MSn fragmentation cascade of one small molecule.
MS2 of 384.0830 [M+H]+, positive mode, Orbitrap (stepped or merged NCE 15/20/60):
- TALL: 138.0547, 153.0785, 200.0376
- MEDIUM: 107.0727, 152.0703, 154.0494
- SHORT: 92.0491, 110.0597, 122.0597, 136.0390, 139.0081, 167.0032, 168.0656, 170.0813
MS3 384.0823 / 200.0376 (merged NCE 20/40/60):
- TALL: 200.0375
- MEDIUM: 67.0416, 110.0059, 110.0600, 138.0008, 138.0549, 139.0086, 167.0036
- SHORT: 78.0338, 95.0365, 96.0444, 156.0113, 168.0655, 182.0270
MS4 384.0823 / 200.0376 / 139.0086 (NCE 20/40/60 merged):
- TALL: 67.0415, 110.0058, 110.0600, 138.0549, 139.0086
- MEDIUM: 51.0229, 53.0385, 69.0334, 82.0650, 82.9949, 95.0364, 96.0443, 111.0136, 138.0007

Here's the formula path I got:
C16H16F2N3O4S+, minus C8H6F2N2O gives C8H10NO3S+, minus C2H5O2 gives C6H5NOS+
Formula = C16H15F2N3O4S
Name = pantoprazole
Smiles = n1ccc(OC)c(OC)c1C[S+]([O-])c1nc2ccc(OC(F)F)cc2[nH]1
